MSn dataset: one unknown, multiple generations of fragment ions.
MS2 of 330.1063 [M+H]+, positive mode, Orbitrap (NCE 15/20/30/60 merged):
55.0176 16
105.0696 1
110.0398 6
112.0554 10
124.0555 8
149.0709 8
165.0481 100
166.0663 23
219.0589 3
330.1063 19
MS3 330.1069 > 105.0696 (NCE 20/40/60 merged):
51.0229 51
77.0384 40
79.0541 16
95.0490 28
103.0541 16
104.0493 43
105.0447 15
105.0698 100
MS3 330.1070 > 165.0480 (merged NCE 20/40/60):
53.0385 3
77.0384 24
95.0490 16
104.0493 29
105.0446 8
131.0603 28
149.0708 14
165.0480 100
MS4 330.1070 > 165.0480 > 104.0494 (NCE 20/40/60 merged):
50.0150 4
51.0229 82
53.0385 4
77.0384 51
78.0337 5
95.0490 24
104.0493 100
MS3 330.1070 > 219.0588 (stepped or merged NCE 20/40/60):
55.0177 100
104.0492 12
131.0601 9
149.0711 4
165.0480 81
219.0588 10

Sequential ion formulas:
C17H17FN3OS+ -(C9H8FNO)-> C8H9N2S+ -(CH3NS)-> C7H6N+
C17H17FN3OS+ -(C6H6FN)-> C11H11N2OS+
What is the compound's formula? C17H16FN3OS
Identity: 3-[(3-cyano-4,6-dimethyl-2-pyridinyl)sulfanyl]-N-(4-fluorophenyl)propanamide
SMILES: Cc1cc(C)c(C#N)c(SCCC(=O)Nc2ccc(F)cc2)n1
